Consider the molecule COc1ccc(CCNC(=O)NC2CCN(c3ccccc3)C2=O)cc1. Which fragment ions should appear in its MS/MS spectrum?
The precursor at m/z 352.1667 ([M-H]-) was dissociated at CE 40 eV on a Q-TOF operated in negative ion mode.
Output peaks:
| m/z | rel. int. | ion |
|---|---|---|
| 232.0853 | 100 |  |
| 92.0508 | 75 | C6H6N- |
| 106.0425 | 46 | C5H4N3- |
| 218.0937 | 30 | C11H12N3O2- |
| 118.0663 | 23 | C8H8N- |
| 130.0664 | 16 | C9H8N- |
| 204.1026 | 14 | C12H14NO2- |
| 97.0057 | 8 | C3HN2O2- |
| 219.1133 | 8 | C12H15N2O2- |
| 128.0500 | 6 | C9H6N- |
| 98.0121 | 6 | C3H2N2O2- |
| 132.0836 | 5 | C9H10N- |
| 121.0679 | 4 | C8H9O- |
| 125.0355 | 4 | C5H5N2O2- |
| 111.0202 | 3 | C4H3N2O2- |
| 99.0212 | 3 | C3H3N2O2- |
| 175.0859 | 2 |  |
| 352.1675 | 2 | C20H22N3O3- |
